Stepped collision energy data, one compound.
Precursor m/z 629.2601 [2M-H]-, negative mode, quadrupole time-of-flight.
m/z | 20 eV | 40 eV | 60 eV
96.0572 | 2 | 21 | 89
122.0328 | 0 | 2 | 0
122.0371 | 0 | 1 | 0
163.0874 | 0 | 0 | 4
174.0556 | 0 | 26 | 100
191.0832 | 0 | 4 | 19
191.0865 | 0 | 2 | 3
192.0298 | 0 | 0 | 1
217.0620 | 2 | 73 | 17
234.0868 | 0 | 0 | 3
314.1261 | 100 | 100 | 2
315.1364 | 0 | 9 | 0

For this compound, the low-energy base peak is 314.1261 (C15H16N5O3-) and the high-energy base peak is 174.0556 (C10H8NO2-).
Main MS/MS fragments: 314.1261 C15H16N5O3-, 217.0620 C11H9N2O3-, 191.0832 C10H11N2O2-, 174.0556 C10H8NO2-, 96.0572 C4H6N3-. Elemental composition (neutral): C15H17N5O3. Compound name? 1-[1-(3-oxo-3,4-dihydro-2H-1,4-benzoxazin-6-yl)ethyl]-3-[(1H-pyrazol-3-yl)methyl]urea. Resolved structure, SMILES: c1c(C(C)NC(=O)NCc2cc[nH]n2)ccc2c1NC(=O)CO2.
